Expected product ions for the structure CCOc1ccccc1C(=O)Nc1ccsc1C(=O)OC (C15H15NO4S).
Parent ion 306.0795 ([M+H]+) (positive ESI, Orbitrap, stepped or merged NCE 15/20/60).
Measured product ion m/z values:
over 30%: 121.028 [C7H5O2+], 149.060 [C9H9O2+]. 5 to 30%: 93.070 [C7H9+], 103.054 [C8H7+], 121.065 [C8H9O+], 131.049 [C9H7O+]. up to 5%: 55.018, 65.038 [C5H5+], 91.054 [C7H7+], 95.049 [C6H7O+], 306.077.
